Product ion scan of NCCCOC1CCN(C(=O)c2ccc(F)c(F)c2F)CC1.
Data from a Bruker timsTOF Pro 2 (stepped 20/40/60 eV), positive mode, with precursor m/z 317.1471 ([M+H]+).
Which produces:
[159.0067:100] "C7H2F3O+"
[317.1476:46] "C15H20F3N2O2+"
[242.0796:25] "C12H11F3NO+"
[131.0107:15] "C6H2F3+"
[188.0325:3] "C8H5F3NO+"
Ion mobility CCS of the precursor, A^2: 166.0
